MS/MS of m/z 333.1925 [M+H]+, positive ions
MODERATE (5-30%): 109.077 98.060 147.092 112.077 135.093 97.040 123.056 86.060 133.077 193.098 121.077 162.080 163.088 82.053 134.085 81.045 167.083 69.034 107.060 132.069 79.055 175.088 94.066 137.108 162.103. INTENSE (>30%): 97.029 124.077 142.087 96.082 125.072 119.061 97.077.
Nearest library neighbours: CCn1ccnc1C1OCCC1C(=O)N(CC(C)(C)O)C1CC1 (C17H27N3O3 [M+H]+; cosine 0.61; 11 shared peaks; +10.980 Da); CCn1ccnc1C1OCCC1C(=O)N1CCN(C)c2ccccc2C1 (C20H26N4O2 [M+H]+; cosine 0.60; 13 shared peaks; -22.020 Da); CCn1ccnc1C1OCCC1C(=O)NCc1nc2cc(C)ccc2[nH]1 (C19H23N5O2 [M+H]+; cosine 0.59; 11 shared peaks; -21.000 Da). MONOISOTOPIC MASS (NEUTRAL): 332.1848. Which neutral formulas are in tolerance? C10H24N10OS (-0.9 ppm), C17H24N4O3 (+1.2 ppm), C12H27F3N4OS (-1.6 ppm), C13H20N10O (+9.2 ppm), C17H29FO3S (+9.3 ppm); 26 CHNOPSFCl formulas within 10 ppm. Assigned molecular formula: C17H24N4O3. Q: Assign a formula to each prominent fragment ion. 142.087 C7H12NO2+, 125.072 C6H9N2O+, 124.077 C7H10NO+, 119.061 C7H7N2+, 109.077 C6H9N2+, 97.077 C5H9N2+, 97.029 C5H5O2+, 96.082 C6H10N+. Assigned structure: CCn1ccnc1C1OCCC1C(=O)N1CC(N2CCCC2=O)C1. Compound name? 1-{1-[(2R,3R)-2-(1-ethyl-1H-imidazol-2-yl)oxolane-3-carbonyl]azetidin-3-yl}pyrrolidin-2-one. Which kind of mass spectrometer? Bruker timsTOF Pro 2. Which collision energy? 60 eV. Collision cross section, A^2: 175.1.
